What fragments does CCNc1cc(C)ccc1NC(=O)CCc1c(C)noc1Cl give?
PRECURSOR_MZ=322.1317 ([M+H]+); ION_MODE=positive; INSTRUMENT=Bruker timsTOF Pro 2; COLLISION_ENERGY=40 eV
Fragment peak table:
moz = np.array([75.9953, 122.0848, 130.0064, 135.0935, 146.0844, 151.1241, 159.0927, 171.0922, 173.1079, 199.1237, 215.1181])
rel_int = np.array([149, 999, 307, 111, 97, 262, 182, 150, 181, 150, 100])
Collision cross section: 171.1
